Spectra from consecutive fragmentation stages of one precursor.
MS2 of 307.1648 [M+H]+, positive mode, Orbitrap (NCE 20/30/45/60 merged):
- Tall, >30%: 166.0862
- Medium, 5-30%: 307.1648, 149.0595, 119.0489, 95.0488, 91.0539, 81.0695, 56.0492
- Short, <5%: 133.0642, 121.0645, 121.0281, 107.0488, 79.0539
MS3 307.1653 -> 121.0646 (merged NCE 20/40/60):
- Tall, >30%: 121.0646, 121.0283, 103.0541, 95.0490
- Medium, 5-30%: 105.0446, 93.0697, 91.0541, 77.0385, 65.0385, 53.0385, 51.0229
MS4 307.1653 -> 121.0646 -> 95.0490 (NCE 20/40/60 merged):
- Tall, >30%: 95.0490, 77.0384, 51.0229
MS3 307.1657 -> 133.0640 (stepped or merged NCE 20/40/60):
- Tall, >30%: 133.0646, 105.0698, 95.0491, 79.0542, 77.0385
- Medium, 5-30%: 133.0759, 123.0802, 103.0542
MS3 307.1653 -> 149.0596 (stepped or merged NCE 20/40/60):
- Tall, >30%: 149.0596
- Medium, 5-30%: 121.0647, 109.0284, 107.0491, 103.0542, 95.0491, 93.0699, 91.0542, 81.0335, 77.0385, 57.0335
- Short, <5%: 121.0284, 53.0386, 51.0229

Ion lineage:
C16H23N2O4+ -(C8H14N2O3)-> C8H9O+ -(C2H2)-> C6H7O+
C16H23N2O4+ -(C7H14N2O3)-> C9H9O+
C16H23N2O4+ -(C7H14N2O2)-> C9H9O2+
Suggest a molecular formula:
C16H22N2O4
Enter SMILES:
O=C(NCC1COc2ccccc2O1)NC1CCC(O)CC1
